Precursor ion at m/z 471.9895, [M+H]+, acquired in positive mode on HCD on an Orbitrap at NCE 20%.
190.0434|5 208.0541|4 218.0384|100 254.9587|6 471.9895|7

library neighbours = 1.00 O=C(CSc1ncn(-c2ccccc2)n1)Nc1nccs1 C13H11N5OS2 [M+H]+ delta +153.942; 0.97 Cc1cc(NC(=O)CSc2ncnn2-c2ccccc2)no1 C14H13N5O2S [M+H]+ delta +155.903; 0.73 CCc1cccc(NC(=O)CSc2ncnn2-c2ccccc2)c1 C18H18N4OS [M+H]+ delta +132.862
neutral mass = 470.9823
formula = C19H14BrN5OS2
smiles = O=C(CSc1ncn(-c2ccccc2)n1)Nc1nc(-c2ccc(Br)cc2)cs1
